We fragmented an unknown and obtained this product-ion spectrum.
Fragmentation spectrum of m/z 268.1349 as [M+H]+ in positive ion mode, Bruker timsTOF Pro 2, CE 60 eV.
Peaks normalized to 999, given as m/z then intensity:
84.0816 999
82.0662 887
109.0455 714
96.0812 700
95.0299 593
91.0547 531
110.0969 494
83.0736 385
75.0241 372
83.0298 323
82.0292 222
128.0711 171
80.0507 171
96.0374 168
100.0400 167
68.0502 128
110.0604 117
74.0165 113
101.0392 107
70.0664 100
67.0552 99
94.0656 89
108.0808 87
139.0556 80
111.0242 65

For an [M+H]+ ion, the uncharged species has mass 268.1349 - 1.0073 = 267.1276 Da.
Accurate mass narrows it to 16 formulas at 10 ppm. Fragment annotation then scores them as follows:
C14H18FNO3 +2.1 ppm, 100%
C17H17NO2 +6.3 ppm, 76%
C12H15F2N5 -7.2 ppm, 88%
C7H15F2N7O2 +7.8 ppm, 76%
For C14H18FNO3, m/z 128.0711 corresponds to C6H10NO2+; C12H15F2N5 offers no such fragment.
The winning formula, C14H18FNO3, shows a +2.1 ppm deviation and RDBE 6.
Key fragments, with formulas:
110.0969 C7H12N+, loss of C7H7FO3
109.0455 C7H6F+, loss of C7H13NO3; fluorobenzyl
96.0812 C6H10N+, loss of C8H9FO3
95.0299 C6H4F+, loss of C8H15NO3
91.0547 C7H7+, loss of C7H12FNO3
84.0816 C5H10N+, loss of C9H9FO3; tetrahydropyridinium (piperidine type)
83.0736 C5H9N+, loss of C9H10FO3
83.0298 C5H4F+, loss of C9H15NO3
82.0662 C5H8N+, loss of C9H11FO3
Likely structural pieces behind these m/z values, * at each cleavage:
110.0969 *CCN1CCCC(*)C1
96.0812 *CN1CCCC(*)C1
95.0299 *c1ccccc1F
84.0816 *C1CCCN(*)C1
Everything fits O=C(O)C1CCCN(CCOc2ccccc2F)C1, a C14H18FNO3 molecule.
